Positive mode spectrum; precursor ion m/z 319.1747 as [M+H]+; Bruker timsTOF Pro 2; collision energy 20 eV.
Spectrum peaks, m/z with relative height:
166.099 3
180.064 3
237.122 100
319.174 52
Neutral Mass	318.1667
Formula	C14H21F3N4O
Rdbe	5
Smiles	Cc1nccn1CCCNC(=O)N1CCC(C(F)(F)F)CC1
